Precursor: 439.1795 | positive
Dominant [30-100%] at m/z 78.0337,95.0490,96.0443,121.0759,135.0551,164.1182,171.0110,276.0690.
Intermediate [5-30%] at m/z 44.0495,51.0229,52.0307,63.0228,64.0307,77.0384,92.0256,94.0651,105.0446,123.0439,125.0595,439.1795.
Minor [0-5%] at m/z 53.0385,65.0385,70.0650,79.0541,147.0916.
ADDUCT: [M+H]+
CANDIDATE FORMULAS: C23H26N4O3S (-0.8 ppm), C24H32Cl2O3 (-1.4 ppm), C20H33ClFO5P (-3.6 ppm); 99 CHNOPSFCl formulas within 5 ppm
FORMULA: C23H26N4O3S
SMILES: COc1ccc(S(=O)(=O)Nc2ccc(CN3CCN(c4ccccn4)CC3)cc2)cc1
INSTRUMENT: Orbitrap ID-X, MSn scans merged into one pseudo-MS2
COLLISION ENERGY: stepped or merged NCE 15/20/30/40/60
